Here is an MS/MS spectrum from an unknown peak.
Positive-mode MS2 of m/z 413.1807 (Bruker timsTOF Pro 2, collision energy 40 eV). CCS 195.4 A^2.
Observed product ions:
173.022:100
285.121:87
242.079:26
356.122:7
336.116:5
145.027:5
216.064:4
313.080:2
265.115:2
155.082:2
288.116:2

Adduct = [M+H]+
Neutral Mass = 412.1722
Precursor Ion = C19H24F3N4O3+
Fragments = 285.121 C14H16F3N2O+, 242.079 C12H11F3NO+, 173.022 C8H4F3O+
Formula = C19H23F3N4O3
Rdbe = 9
Groups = amide; tertiary amine; urea; benzene ring; piperazine; trifluoromethyl
Smiles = CC(C(=O)NC(=O)NC1CC1)N1CCN(C(=O)c2ccccc2C(F)(F)F)CC1
